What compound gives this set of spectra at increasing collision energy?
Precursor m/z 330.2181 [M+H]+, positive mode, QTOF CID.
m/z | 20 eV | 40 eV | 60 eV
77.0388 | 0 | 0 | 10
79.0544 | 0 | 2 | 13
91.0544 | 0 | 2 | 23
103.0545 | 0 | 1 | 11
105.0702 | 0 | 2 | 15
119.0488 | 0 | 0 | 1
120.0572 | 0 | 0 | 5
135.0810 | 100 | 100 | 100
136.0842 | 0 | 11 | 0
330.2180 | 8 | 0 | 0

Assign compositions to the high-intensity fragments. 135.0810 C9H11O+, 105.0702 C8H9+, 103.0545 C8H7+, 91.0544 C7H7+, 79.0544 C6H7+, 77.0388 C6H5+. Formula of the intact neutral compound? C19H27N3O2. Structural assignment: COc1ccc(CN2CCCC(c3noc(C(C)C)n3)C2)c(C)c1.
